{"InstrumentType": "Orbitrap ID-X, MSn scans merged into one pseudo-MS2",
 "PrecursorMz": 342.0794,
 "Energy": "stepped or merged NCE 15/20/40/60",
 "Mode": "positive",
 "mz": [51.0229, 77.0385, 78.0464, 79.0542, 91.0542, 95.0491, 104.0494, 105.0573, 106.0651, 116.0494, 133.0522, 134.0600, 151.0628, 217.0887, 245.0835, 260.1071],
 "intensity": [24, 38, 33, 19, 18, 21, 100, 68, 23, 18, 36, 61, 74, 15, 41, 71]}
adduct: [M+H]+
formula: C18H15NO4S
groups: carboxylic acid, aniline nitrogen, sulfonamide, benzene ring
smiles: CN(c1ccccc1C(=O)O)S(=O)(=O)c1cccc2ccccc12
name: 2-[methyl(1-naphthylsulfonyl)amino]benzoic acid
